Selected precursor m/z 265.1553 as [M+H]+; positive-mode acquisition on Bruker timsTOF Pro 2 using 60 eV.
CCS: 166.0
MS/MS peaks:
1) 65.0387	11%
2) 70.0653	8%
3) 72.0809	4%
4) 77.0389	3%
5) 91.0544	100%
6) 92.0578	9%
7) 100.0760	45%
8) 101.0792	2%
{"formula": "C14H20N2O3", "smiles": "COc1ccccc1CNC(=O)CN1CCOCC1", "name": "N-[(2-methoxyphenyl)methyl]-2-(morpholin-4-yl)acetamide"}
